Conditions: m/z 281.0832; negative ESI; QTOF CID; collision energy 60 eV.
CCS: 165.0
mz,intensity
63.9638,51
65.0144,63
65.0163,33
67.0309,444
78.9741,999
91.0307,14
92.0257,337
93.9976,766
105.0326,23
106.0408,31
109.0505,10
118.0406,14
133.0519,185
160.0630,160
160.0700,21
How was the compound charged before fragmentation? [M-H]-
Monoisotopic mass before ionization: 282.0899
What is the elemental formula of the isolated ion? C10H13N6O2S-
Peak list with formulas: 133.0519 C6H5N4-; 93.9976 CH4NO2S-; 92.0257 C4H2N3-; 78.9741 HNO2S-; 67.0309 C3H3N2-
Interpret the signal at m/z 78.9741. HNO2S-
Neutral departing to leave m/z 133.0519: C4H8N2O2S
What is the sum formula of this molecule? C10H14N6O2S
Compute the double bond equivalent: 7
Which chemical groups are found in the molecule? aniline nitrogen, sulfonamide, pyrazole
Output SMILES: CS(=O)(=O)NCCNc1cncc(-n2cccn2)n1
